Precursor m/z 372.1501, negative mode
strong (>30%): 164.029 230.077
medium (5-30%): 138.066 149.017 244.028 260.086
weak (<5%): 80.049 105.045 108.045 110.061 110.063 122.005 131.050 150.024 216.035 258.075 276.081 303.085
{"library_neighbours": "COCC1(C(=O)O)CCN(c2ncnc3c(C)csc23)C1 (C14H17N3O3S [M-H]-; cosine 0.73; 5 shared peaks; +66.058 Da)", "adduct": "[M-H]-", "formula": "C18H23N5O2S", "precursor_ion": "C18H22N5O2S-", "smiles": "Cc1cc2c(NC(c3nc(C(C)C)no3)C3CCOCC3)ncnc2s1", "instrument": "Bruker timsTOF Pro 2", "collision_energy": "40 eV", "ccs": "198.3"}
